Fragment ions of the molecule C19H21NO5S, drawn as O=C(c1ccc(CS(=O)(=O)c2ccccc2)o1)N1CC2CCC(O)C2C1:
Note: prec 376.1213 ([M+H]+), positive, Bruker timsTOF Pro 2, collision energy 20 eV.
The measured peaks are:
206.118, 68 [C12H16NO2+] | 216.103, 70 [C13H14NO2+] | 234.113, 894 [C13H16NO3+] | 249.023, 34 [C12H9O4S+] | 358.111, 135 [C19H20NO4S+] | 376.122, 999 [C19H22NO5S+]
CCS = 188.2
